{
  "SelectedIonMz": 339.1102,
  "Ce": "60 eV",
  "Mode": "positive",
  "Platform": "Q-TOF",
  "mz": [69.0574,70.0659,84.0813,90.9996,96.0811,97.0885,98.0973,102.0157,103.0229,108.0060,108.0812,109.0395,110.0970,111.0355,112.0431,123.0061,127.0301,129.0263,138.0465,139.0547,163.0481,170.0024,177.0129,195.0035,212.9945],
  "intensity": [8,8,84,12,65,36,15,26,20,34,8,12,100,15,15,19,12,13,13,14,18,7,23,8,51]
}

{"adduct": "[M+H]+", "formula": "C12H17F3N4O2S", "name": "1-methyl-5-{[3-(pyrrolidin-1-yl)azetidin-1-yl]sulfonyl}-4-(trifluoromethyl)-1H-pyrazole", "smiles": "Cn1ncc(C(F)(F)F)c1S(=O)(=O)N1CC(N2CCCC2)C1"}
